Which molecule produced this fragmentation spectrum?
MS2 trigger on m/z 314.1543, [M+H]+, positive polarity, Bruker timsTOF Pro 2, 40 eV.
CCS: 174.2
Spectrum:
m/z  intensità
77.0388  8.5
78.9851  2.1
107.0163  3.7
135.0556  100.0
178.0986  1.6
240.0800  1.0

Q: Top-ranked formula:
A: C14H23N3O3S
Q: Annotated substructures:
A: amide, sulfone, pyrazole
Q: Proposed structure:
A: CC(C)(C)n1nc(C(=O)NCCS(C)(=O)=O)cc1C1CC1
Q: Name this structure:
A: 1-tert-butyl-5-cyclopropyl-N-(2-methanesulfonylethyl)-1H-pyrazole-3-carboxamide
